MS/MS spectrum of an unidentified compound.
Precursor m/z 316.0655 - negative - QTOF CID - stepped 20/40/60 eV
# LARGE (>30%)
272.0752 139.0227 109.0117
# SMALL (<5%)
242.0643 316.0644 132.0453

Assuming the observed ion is [M-H]-, M is 316.0655 + 1.0073 = 317.0728 Da.
Accurate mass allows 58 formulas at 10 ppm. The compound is C16H15NO4S (+1.9 ppm, 10 rings plus double bonds).
Product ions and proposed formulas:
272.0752 C15H14NO2S-, loss of carbon dioxide (CO2)
139.0227 C7H7OS-, loss of C9H7NO3
109.0117 C6H5S-, loss of C10H9NO4
The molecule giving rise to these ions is O=C(O)Cc1ccccc1NC(=O)c1cc2c(s1)CCOC2 (C16H15NO4S).
